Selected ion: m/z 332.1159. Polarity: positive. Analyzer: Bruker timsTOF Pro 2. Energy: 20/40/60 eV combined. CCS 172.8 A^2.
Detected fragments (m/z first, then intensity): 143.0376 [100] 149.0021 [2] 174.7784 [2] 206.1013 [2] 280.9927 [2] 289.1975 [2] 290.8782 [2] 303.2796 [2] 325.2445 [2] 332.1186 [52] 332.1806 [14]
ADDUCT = [M+H-H2O]+
CANDIDATE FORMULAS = C17H20ClN3O3 (-0.4 ppm), C14H23NO7S (-1.0 ppm), C12H23ClF3N3OS (-3.0 ppm), C14H27Cl2F2NS (-5.0 ppm); 80 CHNOPSFCl formulas within 10 ppm
FORMULA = C17H20ClN3O3
FRAGMENTS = 143.0376 C6H8ClN2+
SMILES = Cc1nn(CC(=O)N2CCOc3ccccc3C2CO)c(C)c1Cl
